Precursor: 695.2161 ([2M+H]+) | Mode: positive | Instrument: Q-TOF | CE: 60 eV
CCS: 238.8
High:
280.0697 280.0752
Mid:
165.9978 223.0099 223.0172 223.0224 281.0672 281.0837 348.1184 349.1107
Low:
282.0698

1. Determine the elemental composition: C15H17N5O3S
2. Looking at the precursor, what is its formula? C30H35N10O6S2+
3. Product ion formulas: 280.0752 C12H14N3O3S+, 223.0172 C9H7N2O3S+
4. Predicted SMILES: Cn1c(=O)c2cc(C(=O)NCCCn3ccnc3)sc2n(C)c1=O
